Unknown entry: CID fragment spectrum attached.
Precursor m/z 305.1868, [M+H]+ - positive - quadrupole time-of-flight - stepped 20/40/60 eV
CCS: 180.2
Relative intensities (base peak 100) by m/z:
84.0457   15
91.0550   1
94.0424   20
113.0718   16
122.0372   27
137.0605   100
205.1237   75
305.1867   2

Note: [M+H]+ assumed; M = 305.1868 - 1.0073 = 304.1795 Da.
Candidate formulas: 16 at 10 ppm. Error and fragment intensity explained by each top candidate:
C17H24N2O3 +2.7 ppm, 94%
C11H25N6O2P +6.1 ppm, 94%
C10H21FN8O2 +7.8 ppm, 94%
Tie-break: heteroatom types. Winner C17H24N2O3 (+2.7 ppm, RDBE 7); runner-up C11H25N6O2P needs more element kinds.
Breaking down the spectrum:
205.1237 C13H17O2+, loss of C4H8N2O
137.0605 C8H9O2+, loss of C9H16N2O
122.0372 C7H6O2+, loss of C10H19N2O
113.0718 C5H9N2O+, loss of C12H16O2
94.0424 C6H6O+, loss of C11H19N2O2
Output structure COc1ccc(CNC(=O)N2CCC2)cc1OC1CCCC1, formula C17H24N2O3.
A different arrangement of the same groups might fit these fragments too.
